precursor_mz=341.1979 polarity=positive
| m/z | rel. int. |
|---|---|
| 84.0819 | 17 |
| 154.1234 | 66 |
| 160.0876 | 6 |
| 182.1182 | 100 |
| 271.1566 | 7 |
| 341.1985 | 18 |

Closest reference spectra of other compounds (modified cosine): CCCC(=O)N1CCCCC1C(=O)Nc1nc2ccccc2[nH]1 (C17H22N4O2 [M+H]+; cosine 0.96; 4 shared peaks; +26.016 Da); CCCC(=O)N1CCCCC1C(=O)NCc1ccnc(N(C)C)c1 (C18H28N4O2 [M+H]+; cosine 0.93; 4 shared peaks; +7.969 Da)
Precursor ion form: [M+H]+
Neutral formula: C19H24N4O2
Composition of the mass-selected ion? C19H25N4O2+
Label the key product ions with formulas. 271.1566 C15H19N4O+, 182.1182 C10H16NO2+, 160.0876 C9H10N3+, 154.1234 C9H16NO+, 84.0819 C5H10N+
Compound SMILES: N1(C(=O)CCC)CCCCC1C(=O)Nc1ccc(-c2ncc[nH]2)cc1
Instrument: Bruker timsTOF Pro 2
Which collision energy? 20 eV
CCS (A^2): 194.0
